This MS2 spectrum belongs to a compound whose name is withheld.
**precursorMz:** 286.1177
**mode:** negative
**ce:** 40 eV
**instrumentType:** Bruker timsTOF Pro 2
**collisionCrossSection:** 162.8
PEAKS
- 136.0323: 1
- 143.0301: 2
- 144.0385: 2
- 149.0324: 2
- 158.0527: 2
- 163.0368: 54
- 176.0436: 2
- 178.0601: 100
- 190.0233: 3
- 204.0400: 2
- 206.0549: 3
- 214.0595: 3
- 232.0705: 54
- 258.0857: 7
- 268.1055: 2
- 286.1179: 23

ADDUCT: [M-H]-
NEUTRAL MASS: 287.1245
PRECURSOR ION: C13H15F3N3O-
FRAGMENTS: 258.0857 C11H11F3N3O-; 232.0705 C9H9F3N3O-; 206.0549 C7H7F3N3O-; 190.0233 C6H3F3N3O-; 178.0601 C6H7F3N3-
NEUTRAL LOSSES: C2H4 (ethylene) to 258.0857
FORMULA: C13H16F3N3O
RDBE: 6
GROUPS: amide; pyrazole; trifluoromethyl
SMILES: Cc1c(C(F)(F)F)nn(C)c1NC(=O)C1CC=CCC1
